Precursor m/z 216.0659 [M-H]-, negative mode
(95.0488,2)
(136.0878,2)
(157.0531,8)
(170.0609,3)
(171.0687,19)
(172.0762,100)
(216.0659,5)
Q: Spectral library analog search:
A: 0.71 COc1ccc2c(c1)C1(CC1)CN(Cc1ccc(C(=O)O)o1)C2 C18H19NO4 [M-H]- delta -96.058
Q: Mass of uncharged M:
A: 217.0739
Q: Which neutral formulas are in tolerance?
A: C6H12N5O2P (+1.5 ppm), C10H13F2NS (-2.3 ppm), C12H11NO3 (-3.3 ppm); 5 CHNOPSFCl formulas within 5 ppm
Q: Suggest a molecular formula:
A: C12H11NO3
Q: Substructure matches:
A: carboxylic acid; benzene ring; pyridine
Q: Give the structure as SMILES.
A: Cc1cc(C)c2[nH]cc(C(=O)O)c(=O)c2c1
Q: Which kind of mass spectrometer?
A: Orbitrap ID-X, MSn scans merged into one pseudo-MS2
Q: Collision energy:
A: merged NCE 20/30/40/60
